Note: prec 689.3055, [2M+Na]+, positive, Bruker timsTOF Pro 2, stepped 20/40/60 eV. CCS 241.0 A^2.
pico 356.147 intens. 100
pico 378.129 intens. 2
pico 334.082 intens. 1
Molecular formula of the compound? C18H23NO5. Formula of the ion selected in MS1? C36H46N2NaO10+.
